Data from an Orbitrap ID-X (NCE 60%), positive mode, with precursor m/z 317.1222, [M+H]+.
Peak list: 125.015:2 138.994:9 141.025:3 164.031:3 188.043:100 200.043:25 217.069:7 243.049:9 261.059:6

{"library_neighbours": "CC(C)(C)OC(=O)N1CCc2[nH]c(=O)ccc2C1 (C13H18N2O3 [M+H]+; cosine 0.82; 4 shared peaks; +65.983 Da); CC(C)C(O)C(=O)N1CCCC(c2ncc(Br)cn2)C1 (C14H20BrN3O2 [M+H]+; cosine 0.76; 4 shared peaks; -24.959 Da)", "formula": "C13H15F3N4O2", "precursor_ion": "C13H16F3N4O2+", "smiles": "CC(C)(C)OC(=O)NCc1nnc2cc(C(F)(F)F)ccn12"}
